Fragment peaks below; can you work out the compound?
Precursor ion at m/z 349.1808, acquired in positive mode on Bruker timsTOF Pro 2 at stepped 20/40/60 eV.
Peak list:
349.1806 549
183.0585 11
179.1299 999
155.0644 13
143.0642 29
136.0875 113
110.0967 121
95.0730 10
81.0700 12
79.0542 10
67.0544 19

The [M+H]+ assignment implies a neutral mass of 349.1808 - 1.0073 = 348.1735 Da.
Mass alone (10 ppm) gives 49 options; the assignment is C16H24N6OS, error +0.8 ppm, RDBE 8.
Interpretation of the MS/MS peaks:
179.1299 C9H15N4+, loss of C7H10N2OS
136.0875 C7H10N3+, loss of C9H15N3OS
110.0967 C7H12N+, loss of C9H13N5OS
Each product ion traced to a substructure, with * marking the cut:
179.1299 *CN1CCCC(Cn2cncn2)C1
110.0967 *CC1CCCN(C*)C1
Conclusion: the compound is CCc1nc(NC(=O)CN2CCCC(Cn3cncn3)C2)sc1C, formula C16H24N6OS.
